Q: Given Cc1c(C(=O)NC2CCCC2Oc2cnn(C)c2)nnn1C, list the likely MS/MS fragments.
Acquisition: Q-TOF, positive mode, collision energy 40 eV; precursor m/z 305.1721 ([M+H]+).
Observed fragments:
• 124.051 → 100;
• 123.092 → 59;
• 151.124 → 32;
• 151.087 → 23;
• 99.056 → 23;
• 96.045 → 21;
• 109.077 → 17;
• 110.084 → 15
Ion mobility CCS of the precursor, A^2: 169.4
